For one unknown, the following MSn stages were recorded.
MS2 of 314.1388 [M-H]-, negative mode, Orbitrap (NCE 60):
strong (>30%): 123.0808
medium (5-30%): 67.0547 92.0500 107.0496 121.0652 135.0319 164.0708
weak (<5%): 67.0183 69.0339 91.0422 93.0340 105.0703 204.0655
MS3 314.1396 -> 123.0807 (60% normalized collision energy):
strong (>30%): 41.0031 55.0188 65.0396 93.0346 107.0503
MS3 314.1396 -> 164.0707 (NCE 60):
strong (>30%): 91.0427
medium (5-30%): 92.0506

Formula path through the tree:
C18H20NO4- -(C10H9NO3)-> C8H11O-
C18H20NO4- -(C9H10O2)-> C9H10NO2-
1. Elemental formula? C18H21NO4
2. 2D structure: CCOC(=O)c1ccc(NC(=O)CCc2ccc(CC)o2)cc1
